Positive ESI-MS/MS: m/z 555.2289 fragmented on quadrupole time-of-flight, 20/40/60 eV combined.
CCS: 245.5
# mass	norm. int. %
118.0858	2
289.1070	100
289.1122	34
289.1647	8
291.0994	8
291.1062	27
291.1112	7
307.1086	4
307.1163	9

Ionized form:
[2M+Na]+
Monoisotopic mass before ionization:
266.1186
Based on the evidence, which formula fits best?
C14H19ClN2O
Precursor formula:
C28H38Cl2N4NaO2+
Annotated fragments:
289.1070 C14H19ClN2NaO+
